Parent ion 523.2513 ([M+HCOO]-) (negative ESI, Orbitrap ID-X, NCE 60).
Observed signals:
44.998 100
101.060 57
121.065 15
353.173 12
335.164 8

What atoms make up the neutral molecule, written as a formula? C27H36F2O5
What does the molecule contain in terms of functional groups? ester; ketone; alcohol; steroid-type tetracycle
What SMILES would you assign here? C(CC)CC(=O)OCC(=O)C1C(C)CC2C3CC(F)C4=CC(=O)C=CC4(C)C3(F)C(O)CC21C
Name: diflucortolone valerate
